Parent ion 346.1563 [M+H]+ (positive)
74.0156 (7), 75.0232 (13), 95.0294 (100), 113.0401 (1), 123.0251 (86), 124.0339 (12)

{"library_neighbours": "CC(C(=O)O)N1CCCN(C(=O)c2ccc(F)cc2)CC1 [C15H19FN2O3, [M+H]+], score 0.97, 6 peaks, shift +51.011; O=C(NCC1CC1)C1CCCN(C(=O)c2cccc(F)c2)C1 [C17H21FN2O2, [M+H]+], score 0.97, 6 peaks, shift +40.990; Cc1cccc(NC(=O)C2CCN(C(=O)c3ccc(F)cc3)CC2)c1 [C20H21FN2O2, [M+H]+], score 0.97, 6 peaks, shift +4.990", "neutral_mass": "345.1489", "formula": "C18H20FN3O3", "fragments": "124.0339 C7H5FO+; 123.0251 C7H4FO+; 95.0294 C6H4F+; 75.0232 C6H3+", "groups": "amide; benzene ring; aryl fluoride", "smiles": "CCc1ocnc1C(=O)N1CCCN(C(=O)c2ccc(F)cc2)CC1", "name": "1-(5-ethyl-1,3-oxazole-4-carbonyl)-4-(4-fluorobenzoyl)-1,4-diazepane", "instrument": "Bruker timsTOF Pro 2", "collision_energy": "60 eV", "ccs": "178.0"}
